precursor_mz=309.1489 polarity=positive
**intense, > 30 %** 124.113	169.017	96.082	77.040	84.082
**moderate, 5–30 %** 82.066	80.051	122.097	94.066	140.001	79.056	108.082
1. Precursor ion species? [M+H]+
2. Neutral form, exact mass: 308.1404
3. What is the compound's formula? C15H21ClN4O
4. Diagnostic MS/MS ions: 84.082 = tetrahydropyridinium (piperidine type)
5. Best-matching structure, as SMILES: O=C(NC1CCN(C2CC2)CC1)c1[nH]nc(C2CC2)c1Cl
6. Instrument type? Bruker timsTOF Pro 2
7. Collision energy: 60 eV
